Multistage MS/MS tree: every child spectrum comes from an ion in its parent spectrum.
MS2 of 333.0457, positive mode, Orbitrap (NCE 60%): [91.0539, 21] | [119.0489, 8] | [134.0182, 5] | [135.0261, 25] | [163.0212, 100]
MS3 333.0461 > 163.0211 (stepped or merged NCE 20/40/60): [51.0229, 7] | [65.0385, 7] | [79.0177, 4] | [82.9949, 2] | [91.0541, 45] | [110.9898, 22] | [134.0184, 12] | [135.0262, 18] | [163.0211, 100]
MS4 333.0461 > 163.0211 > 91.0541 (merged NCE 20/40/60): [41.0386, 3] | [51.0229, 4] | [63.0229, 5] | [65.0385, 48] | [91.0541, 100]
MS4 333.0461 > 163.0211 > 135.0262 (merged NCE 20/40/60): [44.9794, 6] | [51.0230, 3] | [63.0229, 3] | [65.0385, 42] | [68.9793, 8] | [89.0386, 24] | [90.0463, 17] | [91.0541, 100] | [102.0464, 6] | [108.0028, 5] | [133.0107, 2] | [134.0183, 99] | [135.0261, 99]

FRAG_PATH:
C16H14ClN2O2S+ -(C7H7ClN2O)-> C9H7OS+ -(CO)-> C8H7S+
1. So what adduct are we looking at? [M+H]+
2. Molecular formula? C16H13ClN2O2S
3. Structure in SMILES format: O=C(NCc1cc(-c2ccco2)cs1)Nc1ccccc1Cl
